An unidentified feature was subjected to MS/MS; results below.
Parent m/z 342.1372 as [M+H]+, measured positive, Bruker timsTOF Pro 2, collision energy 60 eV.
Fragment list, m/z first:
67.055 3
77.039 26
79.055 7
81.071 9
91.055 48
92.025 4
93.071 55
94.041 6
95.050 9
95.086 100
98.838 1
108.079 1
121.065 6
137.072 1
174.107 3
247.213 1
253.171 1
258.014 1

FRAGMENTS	95.086 C7H11+, 95.050 C6H7O+, 93.071 C7H9+, 91.055 C7H7+, 77.039 C6H5+
DIAGNOSTIC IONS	77.039 = phenyl
FORMULA	C16H23NO5S
RDBE	6
GROUPS	carboxylic acid, sulfonamide, benzene ring
SMILES	O=C(O)C1CCC(CNS(=O)(=O)c2cccc(OCC)c2)CC1
NAME	(1r,4r)-4-[(3-ethoxybenzenesulfonamido)methyl]cyclohexane-1-carboxylic acid
